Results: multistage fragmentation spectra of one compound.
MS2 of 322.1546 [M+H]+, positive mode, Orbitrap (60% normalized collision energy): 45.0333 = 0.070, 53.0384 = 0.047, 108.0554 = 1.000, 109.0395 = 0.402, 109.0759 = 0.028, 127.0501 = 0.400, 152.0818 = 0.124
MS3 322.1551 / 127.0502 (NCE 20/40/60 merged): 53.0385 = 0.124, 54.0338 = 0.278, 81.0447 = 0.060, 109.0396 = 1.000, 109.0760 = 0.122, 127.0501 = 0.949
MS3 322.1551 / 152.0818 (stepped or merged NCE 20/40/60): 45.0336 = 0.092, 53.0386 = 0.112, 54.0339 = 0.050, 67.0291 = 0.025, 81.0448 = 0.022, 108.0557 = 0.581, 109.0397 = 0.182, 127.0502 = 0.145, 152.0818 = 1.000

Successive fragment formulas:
C19H20N3O2+, minus C12H10O gives C7H10N3O+
So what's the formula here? C19H19N3O2
Propose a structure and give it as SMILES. Cc1cc(C(=O)NCCOc2ccccc2-c2ccccc2)n[nH]1
